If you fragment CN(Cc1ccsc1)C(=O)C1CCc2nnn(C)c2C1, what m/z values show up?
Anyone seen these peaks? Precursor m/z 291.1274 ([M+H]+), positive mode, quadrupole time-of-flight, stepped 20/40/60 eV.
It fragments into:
93.058 136
97.011 457
106.066 30
108.081 287
136.087 354
291.128 999
